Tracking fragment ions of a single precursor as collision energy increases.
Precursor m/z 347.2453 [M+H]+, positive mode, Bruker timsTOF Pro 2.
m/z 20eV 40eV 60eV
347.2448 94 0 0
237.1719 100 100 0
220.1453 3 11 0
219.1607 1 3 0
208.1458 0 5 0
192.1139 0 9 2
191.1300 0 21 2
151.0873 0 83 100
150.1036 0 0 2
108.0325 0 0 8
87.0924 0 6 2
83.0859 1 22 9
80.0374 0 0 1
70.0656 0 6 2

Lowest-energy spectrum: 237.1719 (C12H21N4O+) on top. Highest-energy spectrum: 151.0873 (C8H11N2O+) on top.
State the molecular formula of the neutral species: C19H30N4O2
Tentative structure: CC(C)Cc1cc(C(=O)NC2CCN(C(=O)C3CCCCC3)C2)[nH]n1
What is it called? N-(1-cyclohexanecarbonylpyrrolidin-3-yl)-3-(2-methylpropyl)-1H-pyrazole-5-carboxamide
